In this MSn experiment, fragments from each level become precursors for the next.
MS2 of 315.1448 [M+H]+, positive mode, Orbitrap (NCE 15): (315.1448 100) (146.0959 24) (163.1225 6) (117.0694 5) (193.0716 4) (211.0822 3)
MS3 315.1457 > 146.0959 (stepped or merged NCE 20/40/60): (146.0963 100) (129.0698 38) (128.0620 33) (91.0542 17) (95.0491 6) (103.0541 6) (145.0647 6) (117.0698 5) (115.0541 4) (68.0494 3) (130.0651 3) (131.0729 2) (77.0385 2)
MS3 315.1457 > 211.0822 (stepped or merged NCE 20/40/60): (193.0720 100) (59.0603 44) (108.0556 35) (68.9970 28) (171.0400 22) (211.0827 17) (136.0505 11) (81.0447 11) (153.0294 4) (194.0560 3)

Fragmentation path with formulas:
C16H19N4O3+ -(C6H7N3O3)-> C10H12N+
C16H19N4O3+ -(C8H8)-> C8H11N4O3+
{"formula": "C16H18N4O3", "smiles": "Cn1c(=O)[nH]cc(C(=O)N2CC(N)C(c3ccccc3)C2)c1=O"}
